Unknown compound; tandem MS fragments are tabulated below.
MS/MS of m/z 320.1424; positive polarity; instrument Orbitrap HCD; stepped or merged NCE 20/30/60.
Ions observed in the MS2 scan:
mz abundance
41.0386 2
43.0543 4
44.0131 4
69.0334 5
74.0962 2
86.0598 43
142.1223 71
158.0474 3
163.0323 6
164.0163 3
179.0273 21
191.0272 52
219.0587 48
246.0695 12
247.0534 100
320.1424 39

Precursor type [M+H]+; M(neutral) = 320.1424 - 1.0073 = 319.1351 Da.
formula_candidates=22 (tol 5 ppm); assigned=C16H21N3O2S; error=-1.0 ppm; rdbe=8
Assign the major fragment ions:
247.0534 C12H11N2O2S+, loss of C4H11N
246.0695 C12H12N3OS+, loss of C4H10O
219.0587 C11H11N2OS+, loss of C5H11NO
191.0272 C9H7N2OS+, loss of C7H15NO
179.0273 C8H7N2OS+, loss of C8H15NO
163.0323 C8H7N2S+, loss of C8H15NO2
142.1223 C8H16NO+, loss of C8H6N2OS
86.0598 C4H8NO+, loss of C12H14N2OS
69.0334 C4H5O+, loss of C12H17N3OS
Fragment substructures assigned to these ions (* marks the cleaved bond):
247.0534 *C(=O)CCCn1nc(-c2cccs2)ccc1=O
219.0587 *CCCn1nc(-c2cccs2)ccc1=O
191.0272 *Cn1nc(-c2cccs2)ccc1=O
179.0273 *n1nc(-c2cccs2)ccc1=O
The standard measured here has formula C16H21N3O2S and structure CCC(C)NC(=O)CCCn1nc(-c2cccs2)ccc1=O.
The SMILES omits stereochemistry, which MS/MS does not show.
